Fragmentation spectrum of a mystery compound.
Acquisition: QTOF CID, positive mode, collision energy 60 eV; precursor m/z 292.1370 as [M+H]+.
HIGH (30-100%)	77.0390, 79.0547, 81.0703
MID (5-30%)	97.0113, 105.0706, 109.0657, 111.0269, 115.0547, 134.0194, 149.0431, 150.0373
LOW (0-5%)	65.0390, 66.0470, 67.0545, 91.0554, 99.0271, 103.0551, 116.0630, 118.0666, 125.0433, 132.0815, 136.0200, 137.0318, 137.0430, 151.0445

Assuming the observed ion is [M+H]+, M is 292.1370 - 1.0073 = 291.1297 Da.
Against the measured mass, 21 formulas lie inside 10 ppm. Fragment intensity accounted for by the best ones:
C16H21NO2S +1.5 ppm, 94%
C9H18FN7OS +6.8 ppm, 96%
C16H18FNO3 +9.1 ppm, 84%
C14H20F3NS +9.9 ppm, 85%
Equal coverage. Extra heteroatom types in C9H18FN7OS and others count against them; C16H21NO2S stands (+1.5 ppm, RDBE 7).
Main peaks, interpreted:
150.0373 C8H8NS+, loss of C8H14O2
149.0431 C9H9S+, loss of C7H13NO2
134.0194 C8H6S+, loss of C8H16NO2
111.0269 C6H7S+, loss of C10H15NO2
109.0657 C7H9O+, loss of C9H13NOS
97.0113 C5H5S+, loss of C11H17NO2
81.0703 C6H9+, loss of C10H13NO2S
79.0547 C6H7+, loss of C10H15NO2S
77.0390 C6H5+, loss of C10H17NO2S
Solution: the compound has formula C16H21NO2S and SMILES c12sccc1C(C)(CNC(=O)C1C3CCCC31)OCC2.
